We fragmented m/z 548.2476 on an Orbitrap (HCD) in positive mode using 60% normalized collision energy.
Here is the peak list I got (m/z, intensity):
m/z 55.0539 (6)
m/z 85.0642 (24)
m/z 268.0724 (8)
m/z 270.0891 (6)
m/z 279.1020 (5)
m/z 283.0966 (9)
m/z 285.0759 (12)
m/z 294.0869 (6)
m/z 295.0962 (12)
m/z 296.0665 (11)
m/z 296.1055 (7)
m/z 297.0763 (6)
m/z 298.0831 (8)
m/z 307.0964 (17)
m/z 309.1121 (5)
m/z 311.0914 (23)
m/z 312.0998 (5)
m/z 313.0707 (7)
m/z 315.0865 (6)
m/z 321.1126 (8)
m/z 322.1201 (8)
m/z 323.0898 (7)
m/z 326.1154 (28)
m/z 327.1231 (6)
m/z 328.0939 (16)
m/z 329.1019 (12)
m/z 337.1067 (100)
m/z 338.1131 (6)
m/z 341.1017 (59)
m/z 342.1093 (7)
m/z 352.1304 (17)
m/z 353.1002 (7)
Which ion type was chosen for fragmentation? [M+NH4]+
Mass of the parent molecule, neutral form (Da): 530.2152
Formula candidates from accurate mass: C33H36ClO2P (-0.7 ppm), C28H34O10 (-2.7 ppm), C18H28F6N10S (+2.7 ppm), C27H32F2N4O3S (-4.8 ppm), C30H31ClF4N2 (+4.9 ppm); 210 CHNOPSFCl formulas within 5 ppm
Identify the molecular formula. C28H34O10
Can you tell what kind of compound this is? Tannins
Which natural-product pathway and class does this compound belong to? Shikimates and Phenylpropanoids > Lignans
Annotated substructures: lactone, alcohol, methoxy, benzene ring
Give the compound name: Gomisin D
Compound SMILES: c1c2c3c(c4c1OCO4)OCC(C)C(C)(O)C(=O)OC(c1cc(OC)c(OC)c(OC)c1-3)C(C)(O)C(C)C2
Source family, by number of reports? Schisandraceae
